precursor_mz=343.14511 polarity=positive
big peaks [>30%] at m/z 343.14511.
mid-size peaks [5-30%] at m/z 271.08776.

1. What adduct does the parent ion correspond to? [M+H]+
2. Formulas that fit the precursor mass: C19H19FN2O3 (-0.4 ppm), C14H20ClFN6O (+2.1 ppm), C13H25Cl2FN4O (-3.2 ppm), C14H19F5N2O2 (+3.4 ppm), C14H28ClO5P (+4.5 ppm); 33 CHNOPSFCl formulas within 5 ppm
3. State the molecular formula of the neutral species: C19H19FN2O3
4. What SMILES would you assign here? CC(C)(O)COc1ccc2c(Oc3ccc(N)cc3F)ccnc2c1
5. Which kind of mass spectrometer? Orbitrap ID-X
6. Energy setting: 20% (normalized)
